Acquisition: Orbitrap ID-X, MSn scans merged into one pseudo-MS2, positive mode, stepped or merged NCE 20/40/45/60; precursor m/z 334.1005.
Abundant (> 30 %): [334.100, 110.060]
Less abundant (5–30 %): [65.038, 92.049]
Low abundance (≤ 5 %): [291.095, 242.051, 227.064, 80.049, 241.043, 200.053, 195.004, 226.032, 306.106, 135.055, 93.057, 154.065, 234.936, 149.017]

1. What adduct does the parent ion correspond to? [M+H]+
2. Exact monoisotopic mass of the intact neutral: 333.0936
3. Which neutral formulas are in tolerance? C11H25ClNO4PS (+0.5 ppm), C19H15N3OS (-1.1 ppm), C9H21FN3O5PS (+2.6 ppm), C15H18ClF2NO3 (-3.3 ppm), C8H17F2N5O5S (+4.1 ppm); 37 CHNOPSFCl formulas within 5 ppm
4. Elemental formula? C19H15N3OS
5. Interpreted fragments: 242.051 C13H10N2OS+, 92.049 C6H6N+
6. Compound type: Thienopyrimidines
7. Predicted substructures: benzene ring; pyridine; thiophene; pyrimidine
8. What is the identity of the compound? 7-(4-METHYLPHENYL)-3-[(PYRIDIN-2-YL)METHYL]-3H,4H-THIENO[3,2-D]PYRIMIDIN-4-ONE
9. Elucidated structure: Cc1ccc(-c2csc3c(=O)n(Cc4ccccn4)cnc23)cc1
